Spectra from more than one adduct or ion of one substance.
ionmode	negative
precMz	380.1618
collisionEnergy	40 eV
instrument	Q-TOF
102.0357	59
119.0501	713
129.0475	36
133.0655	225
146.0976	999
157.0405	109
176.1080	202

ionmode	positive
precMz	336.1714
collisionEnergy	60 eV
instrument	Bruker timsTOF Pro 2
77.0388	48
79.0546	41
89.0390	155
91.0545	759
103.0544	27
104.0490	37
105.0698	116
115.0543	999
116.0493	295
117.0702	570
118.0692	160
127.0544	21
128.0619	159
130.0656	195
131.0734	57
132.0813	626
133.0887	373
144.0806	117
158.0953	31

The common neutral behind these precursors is 335.1636 from 380.1618 as [M+HCOO]-; 335.1641 from 336.1714 as [M+H]+.
formula: C20H21N3O2
fragments: from the [M+HCOO]- precursor, 176.1080 C11H14NO-; 157.0405 C9H5N2O-; 146.0976 C10H12N-; 133.0655 C9H9O-; 119.0501 C8H7O-
name: N-[(3-cyanophenyl)methyl]-2-methyl-2-phenylmorpholine-4-carboxamide
smiles: CC1(c2ccccc2)CN(C(=O)NCc2cccc(C#N)c2)CCO1
